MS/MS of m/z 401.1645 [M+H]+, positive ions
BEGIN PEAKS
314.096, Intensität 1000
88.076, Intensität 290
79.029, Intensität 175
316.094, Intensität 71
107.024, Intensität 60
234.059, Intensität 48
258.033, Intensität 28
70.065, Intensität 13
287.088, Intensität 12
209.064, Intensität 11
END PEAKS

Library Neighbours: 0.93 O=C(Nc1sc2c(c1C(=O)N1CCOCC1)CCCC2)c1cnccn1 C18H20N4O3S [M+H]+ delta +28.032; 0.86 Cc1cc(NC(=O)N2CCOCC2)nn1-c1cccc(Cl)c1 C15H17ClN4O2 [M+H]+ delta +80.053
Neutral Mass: 400.1569
Candidate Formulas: C20H24N4O3S (+0.8 ppm), C15H19F3N8O2 (-2.7 ppm), C16H28F3N2O2PS (+2.8 ppm), C17H26Cl2N6O (+6.8 ppm), C15H27F6O3P (-7.4 ppm); 130 CHNOPSFCl formulas within 10 ppm
Formula: C20H24N4O3S
Fragments: 314.096 C16H16N3O2S+, 234.059 C12H12NO2S+, 107.024 C5H3N2O+, 88.076 C4H10NO+, 79.029 C4H3N2+
Smiles: CC1(C)CCc2c(sc(NC(=O)c3cnccn3)c2C(=O)N2CCOCC2)C1
Instrument: Bruker timsTOF Pro 2
Collision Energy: stepped 20/40/60 eV
Ccs: 197.0
